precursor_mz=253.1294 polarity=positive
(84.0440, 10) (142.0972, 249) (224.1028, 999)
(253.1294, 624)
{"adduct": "[M+H]+", "formula": "C11H16N4O3", "smiles": "O=C1CC(C(=O)N2CCN3C(=O)NCC3C2)CN1", "instrument": "Orbitrap ID-X", "collision_energy": "NCE 20%"}
